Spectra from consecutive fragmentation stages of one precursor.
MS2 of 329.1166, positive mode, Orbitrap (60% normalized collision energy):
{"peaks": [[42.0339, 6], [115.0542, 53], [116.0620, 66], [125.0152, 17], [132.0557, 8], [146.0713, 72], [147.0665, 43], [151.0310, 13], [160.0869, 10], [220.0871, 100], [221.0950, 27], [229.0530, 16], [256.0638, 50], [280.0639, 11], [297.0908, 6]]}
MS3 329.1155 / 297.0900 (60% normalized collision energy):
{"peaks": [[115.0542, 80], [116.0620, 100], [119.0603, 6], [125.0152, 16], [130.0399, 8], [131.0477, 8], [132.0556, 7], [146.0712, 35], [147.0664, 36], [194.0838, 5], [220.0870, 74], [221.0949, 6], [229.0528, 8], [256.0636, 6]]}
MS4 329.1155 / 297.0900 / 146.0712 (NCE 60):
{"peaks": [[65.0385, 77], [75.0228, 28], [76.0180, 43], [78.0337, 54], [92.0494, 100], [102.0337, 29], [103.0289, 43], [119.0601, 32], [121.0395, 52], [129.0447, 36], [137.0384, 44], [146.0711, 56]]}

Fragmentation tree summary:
C17H18ClN4O+, minus CH4O gives C16H14ClN4+
{"adduct": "[M+H]+", "formula": "C17H17ClN4O", "smiles": "COC(C)(CNc1ncnc2cnccc12)c1cccc(Cl)c1", "name": "N-[2-(3-Chlorophenyl)-2-methoxypropyl]pyrido[3,4-d]pyrimidin-4-amine"}
